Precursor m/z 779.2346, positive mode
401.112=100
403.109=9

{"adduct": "[2M+Na]+", "neutral_mass": "378.1225", "formula": "C16H21F3N2O3S", "instrument": "Bruker timsTOF Pro 2", "collision_energy": "40 eV", "ccs": "257.9"}
